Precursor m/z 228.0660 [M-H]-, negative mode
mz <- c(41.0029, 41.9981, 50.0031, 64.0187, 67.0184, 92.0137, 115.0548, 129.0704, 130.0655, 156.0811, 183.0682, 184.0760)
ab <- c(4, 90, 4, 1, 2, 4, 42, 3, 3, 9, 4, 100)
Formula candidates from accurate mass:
C8H12ClN5O (+1.0 ppm), C11H13F2NS (-1.7 ppm), C13H11NO3 (-2.7 ppm), C5H13ClFN5O2 (-3.9 ppm), C6H8FN7O2 (+4.0 ppm); 7 CHNOPSFCl formulas within 5 ppm
Q: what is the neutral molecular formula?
C13H11NO3
Fingerprint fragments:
41.9981 = cyanate
2D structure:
Cc1cccc(-c2ccc(C(=O)O)c(=O)[nH]2)c1
Assigned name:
6-(3-methylphenyl)-2-oxo-1,2-dihydropyridine-3-carboxylic acid
Instrument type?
Orbitrap ID-X
Which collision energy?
NCE 60%
